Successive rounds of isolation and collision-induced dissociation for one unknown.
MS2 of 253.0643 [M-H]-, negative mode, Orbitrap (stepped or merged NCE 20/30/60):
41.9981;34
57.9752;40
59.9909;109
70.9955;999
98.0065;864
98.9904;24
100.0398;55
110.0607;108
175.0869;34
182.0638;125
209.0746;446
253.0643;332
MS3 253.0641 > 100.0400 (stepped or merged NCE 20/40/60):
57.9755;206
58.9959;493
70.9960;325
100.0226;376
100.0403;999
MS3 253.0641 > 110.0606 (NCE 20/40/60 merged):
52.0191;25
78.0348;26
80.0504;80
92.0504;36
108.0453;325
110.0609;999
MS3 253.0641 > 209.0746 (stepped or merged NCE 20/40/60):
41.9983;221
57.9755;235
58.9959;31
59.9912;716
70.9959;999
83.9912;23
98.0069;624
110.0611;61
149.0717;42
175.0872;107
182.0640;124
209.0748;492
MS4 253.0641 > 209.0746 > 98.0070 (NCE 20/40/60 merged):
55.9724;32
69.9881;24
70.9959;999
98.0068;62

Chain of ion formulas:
C11H13N2O3S- -(C7H7NOS)-> C4H6NO2-
C11H13N2O3S- -(C5H5NO2S)-> C6H8NO-
C11H13N2O3S- -(CO2)-> C10H13N2OS- -(C6H9NO)-> C4H4NS-
Which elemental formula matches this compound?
C11H14N2O3S
Structure, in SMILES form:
s1cnc(C)c1C(=O)N1CCCCC1C(=O)O
